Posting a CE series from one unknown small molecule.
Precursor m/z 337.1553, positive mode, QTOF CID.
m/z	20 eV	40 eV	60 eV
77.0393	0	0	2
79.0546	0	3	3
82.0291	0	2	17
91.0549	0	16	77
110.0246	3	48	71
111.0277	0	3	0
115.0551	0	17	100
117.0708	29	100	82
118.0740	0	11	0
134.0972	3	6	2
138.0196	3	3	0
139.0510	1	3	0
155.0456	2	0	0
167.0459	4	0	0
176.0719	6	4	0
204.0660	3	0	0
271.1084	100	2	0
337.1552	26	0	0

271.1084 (C15H15N2O3+) dominates at low energy and 115.0551 (C9H7+) at high energy.
By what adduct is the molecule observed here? [M+H]+
Note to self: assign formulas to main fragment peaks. 271.1084 C15H15N2O3+, 117.0708 C9H9+, 115.0551 C9H7+, 110.0246 C5H4NO2+, 91.0549 C7H7+, 82.0291 C4H4NO+
Which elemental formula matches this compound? C20H20N2O3
Resolved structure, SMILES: O=C(CN1C(=O)C2C3C=CC(C3)C2C1=O)NCC1Cc2ccccc21
Best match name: N-({bicyclo[4.2.0]octa-1,3,5-trien-7-yl}methyl)-2-{3,5-dioxo-4-azatricyclo[5.2.1.0,2,6]dec-8-en-4-yl}acetamide
